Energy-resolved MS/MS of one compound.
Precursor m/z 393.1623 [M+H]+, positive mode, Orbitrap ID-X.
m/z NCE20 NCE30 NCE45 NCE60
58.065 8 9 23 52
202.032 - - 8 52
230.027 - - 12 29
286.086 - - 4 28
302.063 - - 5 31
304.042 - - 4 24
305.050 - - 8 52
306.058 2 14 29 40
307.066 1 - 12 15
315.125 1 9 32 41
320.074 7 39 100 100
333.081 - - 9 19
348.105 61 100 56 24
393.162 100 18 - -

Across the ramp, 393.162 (C23H25N2O2S+) is the base peak at the low end and 320.074 (C19H14NO2S+) at the high end.
FORMULA	C23H24N2O2S
SMILES	c1csc2c(=O)[nH]c3c(C)cc(O)c(-c4ccc(C(C)CN(C)C)cc4)c3c12
